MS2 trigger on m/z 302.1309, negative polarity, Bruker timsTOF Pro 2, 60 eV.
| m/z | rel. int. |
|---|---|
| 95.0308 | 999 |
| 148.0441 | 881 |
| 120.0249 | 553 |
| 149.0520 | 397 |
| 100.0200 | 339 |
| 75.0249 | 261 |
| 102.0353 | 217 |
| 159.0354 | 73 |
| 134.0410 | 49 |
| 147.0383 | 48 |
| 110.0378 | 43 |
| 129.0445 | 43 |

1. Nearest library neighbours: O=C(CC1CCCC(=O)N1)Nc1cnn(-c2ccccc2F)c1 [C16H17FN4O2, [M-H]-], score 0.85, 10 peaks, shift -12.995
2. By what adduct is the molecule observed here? [M-H]-
3. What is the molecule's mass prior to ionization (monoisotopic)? 303.1383
4. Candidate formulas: C16H18FN3O2 (-0.4 ppm), C8H20ClF2N7O (-1.4 ppm), C8H19F2N5O5 (+9.1 ppm), C11H24F2NO4P (-9.6 ppm); 28 CHNOPSFCl formulas within 10 ppm
5. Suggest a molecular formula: C16H18FN3O2
6. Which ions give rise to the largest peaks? 159.0354 C9H4FN2-; 95.0308 C6H4F-
7. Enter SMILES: CC(O)(C(=O)Nc1cnn(-c2ccccc2F)c1)C1CCC1
